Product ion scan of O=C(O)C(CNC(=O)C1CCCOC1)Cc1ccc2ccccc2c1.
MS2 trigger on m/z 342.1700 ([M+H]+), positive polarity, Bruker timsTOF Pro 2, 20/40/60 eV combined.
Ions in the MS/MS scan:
mass_to_charge = [85.0652, 113.0601, 130.0866, 141.0703, 152.0622, 165.0702, 166.0772, 167.0857, 183.0807, 195.0807, 212.1073, 230.1177, 324.1598, 342.1700];
int = [6, 9, 16, 15, 16, 11, 6, 28, 14, 100, 4, 3, 11, 8];
annotation = ["C5H9O+", "C6H9O2+", "C6H12NO2+", "C11H9+", "C12H8+", "C13H9+", "C13H10+", "C13H11+", "C13H11O+", "C14H11O+", "C14H14NO+", "C14H16NO2+", "C20H22NO3+", "C20H24NO4+"]
CCS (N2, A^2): 175.6
